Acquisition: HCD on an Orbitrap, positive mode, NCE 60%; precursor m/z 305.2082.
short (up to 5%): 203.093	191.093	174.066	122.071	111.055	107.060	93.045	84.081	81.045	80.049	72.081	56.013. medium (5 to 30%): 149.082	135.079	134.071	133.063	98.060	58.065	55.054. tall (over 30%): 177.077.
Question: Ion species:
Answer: [M+H]+
Question: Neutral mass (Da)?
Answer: 304.2012
Question: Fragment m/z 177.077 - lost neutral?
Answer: C7H16N2
Question: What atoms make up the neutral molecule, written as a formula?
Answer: C15H24N6O
Question: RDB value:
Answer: 7
Question: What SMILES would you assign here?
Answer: CN1CCN(c2nccc(CNC(=O)N3CCCC3)n2)CC1
